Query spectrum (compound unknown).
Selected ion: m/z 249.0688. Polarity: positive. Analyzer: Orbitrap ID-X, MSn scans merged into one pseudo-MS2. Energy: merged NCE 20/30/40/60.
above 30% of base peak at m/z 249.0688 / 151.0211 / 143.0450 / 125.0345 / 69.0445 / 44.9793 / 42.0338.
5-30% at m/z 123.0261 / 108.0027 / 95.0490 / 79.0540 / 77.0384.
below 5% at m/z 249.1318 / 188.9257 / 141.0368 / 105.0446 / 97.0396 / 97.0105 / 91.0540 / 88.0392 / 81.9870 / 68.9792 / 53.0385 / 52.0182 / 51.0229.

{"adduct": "[M+H]+", "precursor_ion": "C12H13N2O2S+", "diagnostic_ions": "77.0384 = phenyl", "formula": "C12H12N2O2S", "class": "Organooxygen compounds / Carbonyl compounds", "smiles": "CSc1ccc(C(=O)c2[nH]c(=O)[nH]c2C)cc1", "name": "Enoximone"}
